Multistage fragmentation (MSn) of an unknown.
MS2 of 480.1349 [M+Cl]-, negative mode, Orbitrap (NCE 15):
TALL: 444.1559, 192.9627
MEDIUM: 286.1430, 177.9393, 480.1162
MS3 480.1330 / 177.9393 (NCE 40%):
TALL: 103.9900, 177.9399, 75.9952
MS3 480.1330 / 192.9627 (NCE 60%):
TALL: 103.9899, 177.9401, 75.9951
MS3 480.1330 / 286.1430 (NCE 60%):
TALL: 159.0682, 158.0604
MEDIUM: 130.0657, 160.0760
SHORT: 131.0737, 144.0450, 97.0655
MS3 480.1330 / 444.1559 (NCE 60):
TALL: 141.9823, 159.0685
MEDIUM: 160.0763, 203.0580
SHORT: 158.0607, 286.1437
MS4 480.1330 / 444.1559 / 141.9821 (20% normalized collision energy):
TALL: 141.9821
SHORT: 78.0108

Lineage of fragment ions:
C24H28Cl2NO5-, minus ClH gives C24H27ClNO5-, minus C18H24NO3 gives C6H3ClO2-
1. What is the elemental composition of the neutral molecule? C24H28ClNO5
2. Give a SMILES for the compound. C1CCCC(OC(=O)C2=C(C)NC3=C(C(=O)CCC3)C2c2cc(Cl)c(O)c(OC)c2)C1
